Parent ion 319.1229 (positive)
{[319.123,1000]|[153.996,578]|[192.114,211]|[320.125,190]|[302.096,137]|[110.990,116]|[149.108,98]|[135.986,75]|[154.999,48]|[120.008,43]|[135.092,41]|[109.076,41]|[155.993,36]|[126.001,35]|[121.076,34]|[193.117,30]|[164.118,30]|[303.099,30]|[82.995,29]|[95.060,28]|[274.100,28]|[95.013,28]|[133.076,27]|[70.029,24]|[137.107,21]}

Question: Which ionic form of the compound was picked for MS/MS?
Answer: [M+H]+
Question: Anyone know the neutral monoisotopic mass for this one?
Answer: 318.1150
Question: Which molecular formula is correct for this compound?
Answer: C15H18N4O2S
Question: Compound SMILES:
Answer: Cn1ccnc1C1CCCN(C(=O)c2cc(C(N)=O)cs2)C1
Question: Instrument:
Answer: Bruker timsTOF Pro 2
Question: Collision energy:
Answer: stepped 20/40/60 eV
Question: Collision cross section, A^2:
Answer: 175.8
